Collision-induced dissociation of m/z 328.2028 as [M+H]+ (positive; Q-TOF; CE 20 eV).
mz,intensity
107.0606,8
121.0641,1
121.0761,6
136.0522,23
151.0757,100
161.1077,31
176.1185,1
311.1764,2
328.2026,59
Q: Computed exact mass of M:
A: 327.1947
Q: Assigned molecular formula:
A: C19H25N3O2
Q: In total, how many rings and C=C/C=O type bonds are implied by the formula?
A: 9
Q: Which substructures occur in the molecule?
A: methoxy; secondary amine; aniline nitrogen; benzene ring; pyridine; piperidine
Q: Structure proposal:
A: COc1cccc(CNC2CCN(c3ccccn3)CC2)c1OC
Q: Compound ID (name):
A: N-[(2,3-dimethoxyphenyl)methyl]-1-(pyridin-2-yl)piperidin-4-amine
